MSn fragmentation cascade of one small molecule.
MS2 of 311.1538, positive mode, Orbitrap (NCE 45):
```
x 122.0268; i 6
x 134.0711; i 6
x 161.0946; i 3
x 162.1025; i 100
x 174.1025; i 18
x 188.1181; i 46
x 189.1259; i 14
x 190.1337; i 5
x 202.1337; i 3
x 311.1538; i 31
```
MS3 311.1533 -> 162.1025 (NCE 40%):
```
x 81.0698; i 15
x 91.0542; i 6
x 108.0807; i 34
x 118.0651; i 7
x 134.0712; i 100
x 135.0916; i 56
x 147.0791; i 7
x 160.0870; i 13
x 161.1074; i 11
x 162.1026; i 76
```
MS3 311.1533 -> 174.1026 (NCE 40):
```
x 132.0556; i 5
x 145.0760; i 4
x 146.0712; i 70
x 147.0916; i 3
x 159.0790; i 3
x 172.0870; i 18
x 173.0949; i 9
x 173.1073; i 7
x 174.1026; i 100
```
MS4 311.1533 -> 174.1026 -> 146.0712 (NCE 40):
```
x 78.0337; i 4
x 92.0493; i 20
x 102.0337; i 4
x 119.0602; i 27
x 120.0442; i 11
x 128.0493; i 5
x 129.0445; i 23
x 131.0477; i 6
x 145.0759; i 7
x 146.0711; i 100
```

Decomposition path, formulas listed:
C14H23N4O2S+ -(C5H11NO2S)-> C9H12N3+
C14H23N4O2S+ -(C4H11NO2S)-> C10H12N3+ -(C2H4)-> C8H8N3+
Adduct: [M+H]+
Formula: C14H22N4O2S
Smiles: CN(CC1CN(c2ncnc3c2CCCC3)C1)S(C)(=O)=O
